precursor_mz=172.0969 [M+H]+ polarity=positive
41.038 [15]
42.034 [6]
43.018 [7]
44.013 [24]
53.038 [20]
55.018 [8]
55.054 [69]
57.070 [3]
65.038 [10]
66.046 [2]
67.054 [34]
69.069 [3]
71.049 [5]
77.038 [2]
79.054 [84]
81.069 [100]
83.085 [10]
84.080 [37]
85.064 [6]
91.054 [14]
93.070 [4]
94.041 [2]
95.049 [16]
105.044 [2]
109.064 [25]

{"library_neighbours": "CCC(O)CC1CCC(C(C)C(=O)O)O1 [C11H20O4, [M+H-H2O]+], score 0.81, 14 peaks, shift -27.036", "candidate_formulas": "C8H13NO3 (+0.5 ppm)", "formula": "C8H13NO3", "rdbe": "3", "smiles": "CC1(CCC(=O)O)CCC(=O)N1", "instrument": "Orbitrap ID-X", "collision_energy": "60% (normalized)"}
